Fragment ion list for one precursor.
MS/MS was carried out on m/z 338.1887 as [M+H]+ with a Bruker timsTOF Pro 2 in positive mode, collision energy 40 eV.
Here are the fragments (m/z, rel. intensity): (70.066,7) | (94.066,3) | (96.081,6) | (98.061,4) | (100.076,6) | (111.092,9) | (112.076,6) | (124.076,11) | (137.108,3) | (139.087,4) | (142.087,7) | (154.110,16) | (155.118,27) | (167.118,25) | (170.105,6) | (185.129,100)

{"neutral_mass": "337.1802", "precursor_ion": "C17H25FN3O3+", "fragments": "185.129 C9H17N2O2+, 167.118 C9H15N2O+, 155.118 C8H15N2O+, 154.110 C8H14N2O+, 124.076 C7H10NO+", "diagnostic_ions": "100.076 = methylene-morpholinium", "formula": "C17H24FN3O3", "rdbe": "7", "groups": "amide; alcohol; tertiary amine; benzene ring; piperazine; morpholine; aryl fluoride", "smiles": "c1(NC(=O)CCN2CCN3CCOCC3(CO)C2)cccc(F)c1"}
